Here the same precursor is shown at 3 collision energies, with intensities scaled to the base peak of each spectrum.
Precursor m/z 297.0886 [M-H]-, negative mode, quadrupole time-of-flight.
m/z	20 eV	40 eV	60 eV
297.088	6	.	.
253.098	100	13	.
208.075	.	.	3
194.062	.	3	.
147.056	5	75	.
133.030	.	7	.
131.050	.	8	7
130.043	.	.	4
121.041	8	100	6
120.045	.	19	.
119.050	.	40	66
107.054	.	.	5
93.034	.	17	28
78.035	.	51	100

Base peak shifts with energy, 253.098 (C15H13N2O2-) first, then 78.035 (C5H4N-) at the top of the ramp.
Fragments	253.098 C15H13N2O2-; 147.056 C8H7N2O-; 121.041 C6H5N2O-; 119.050 C8H7O-; 93.034 C6H5O-; 78.035 C5H4N-
Formula	C16H14N2O4
Smiles	O=C(NC1COc2ccccc2C1)c1ccc(C(=O)O)nc1
Name	5-[(3,4-dihydro-2H-1-benzopyran-3-yl)carbamoyl]pyridine-2-carboxylic acid
